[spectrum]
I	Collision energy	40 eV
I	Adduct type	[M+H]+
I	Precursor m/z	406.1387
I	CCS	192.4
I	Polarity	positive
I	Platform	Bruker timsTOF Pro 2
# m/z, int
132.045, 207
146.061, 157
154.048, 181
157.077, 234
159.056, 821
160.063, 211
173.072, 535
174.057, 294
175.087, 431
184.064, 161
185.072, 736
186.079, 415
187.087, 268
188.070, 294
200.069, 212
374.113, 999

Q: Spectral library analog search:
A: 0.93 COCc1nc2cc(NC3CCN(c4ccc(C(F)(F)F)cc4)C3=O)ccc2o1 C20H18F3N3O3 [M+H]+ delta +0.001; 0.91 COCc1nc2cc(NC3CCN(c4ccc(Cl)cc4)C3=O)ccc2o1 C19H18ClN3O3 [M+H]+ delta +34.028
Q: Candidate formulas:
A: C20H18F3N3O3 (+3.4 ppm), C16H25Cl2N5O3 (-5.0 ppm), C10H25ClN7O6P (+5.4 ppm), C13H24ClN9S2 (+7.3 ppm), C17H25FNO7P (-9.5 ppm); 152 CHNOPSFCl formulas within 10 ppm
Q: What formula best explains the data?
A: C20H18F3N3O3
Q: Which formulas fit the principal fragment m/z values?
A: 374.113 C19H15F3N3O2+; 188.070 C11H10NO2+; 186.079 C11H10N2O+
Q: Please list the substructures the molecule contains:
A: lactam; methoxy; aniline nitrogen; benzene ring; trifluoromethyl
Q: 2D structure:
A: COCc1nc2cc(NC3CCN(c4ccccc4C(F)(F)F)C3=O)ccc2o1
